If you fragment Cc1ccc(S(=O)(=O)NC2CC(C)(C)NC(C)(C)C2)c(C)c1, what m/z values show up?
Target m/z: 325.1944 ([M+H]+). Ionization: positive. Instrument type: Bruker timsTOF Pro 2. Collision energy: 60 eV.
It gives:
77.0385	0.32 "C6H5+"
79.0542	0.39 "C6H7+"
81.0698	0.11 "C6H9+"
84.0814	0.04 "C5H10N+"
95.0852	0.02 "C7H11+"
98.0966	0.02 "C6H12N+"
103.0546	0.26 "C8H7+"
105.0702	1.00 "C8H9+"
